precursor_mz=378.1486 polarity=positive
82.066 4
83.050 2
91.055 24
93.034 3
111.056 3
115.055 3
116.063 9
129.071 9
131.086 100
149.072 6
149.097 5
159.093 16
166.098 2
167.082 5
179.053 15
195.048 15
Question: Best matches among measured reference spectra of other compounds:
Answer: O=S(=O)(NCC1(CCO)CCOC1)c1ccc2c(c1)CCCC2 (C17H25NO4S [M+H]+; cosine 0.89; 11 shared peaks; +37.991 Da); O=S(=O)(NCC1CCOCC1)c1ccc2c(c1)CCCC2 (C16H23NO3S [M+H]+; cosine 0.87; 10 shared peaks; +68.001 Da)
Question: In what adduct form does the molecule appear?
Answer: [M+H]+
Question: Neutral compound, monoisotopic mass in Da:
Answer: 377.1409
Question: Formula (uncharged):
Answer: C18H23N3O4S
Question: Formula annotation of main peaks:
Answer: 195.048 C10H11O2S+, 179.053 C10H11OS+, 167.082 C8H11N2O2+, 149.072 C8H9N2O+, 131.086 C10H11+, 129.071 C10H9+, 116.063 C9H8+, 91.055 C7H7+
Question: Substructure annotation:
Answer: sulfonamide, benzene ring
Question: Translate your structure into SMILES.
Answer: C1CC(c2nc(C)no2)OC1CNS(=O)(=O)c1ccc2c(c1)CCCC2
Question: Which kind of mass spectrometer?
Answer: Bruker timsTOF Pro 2
Question: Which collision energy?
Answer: 40 eV
Question: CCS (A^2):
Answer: 187.8
